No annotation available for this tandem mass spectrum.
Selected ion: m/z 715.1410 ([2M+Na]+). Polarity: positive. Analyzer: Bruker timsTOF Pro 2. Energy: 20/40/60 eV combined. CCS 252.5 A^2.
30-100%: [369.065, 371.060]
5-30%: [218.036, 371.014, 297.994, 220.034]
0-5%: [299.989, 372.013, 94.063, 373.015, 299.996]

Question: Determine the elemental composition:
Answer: C14H19ClN2O4S
Question: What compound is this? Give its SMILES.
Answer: O=C(O)C(CNS(=O)(=O)N1CCCC1)Cc1ccc(Cl)cc1
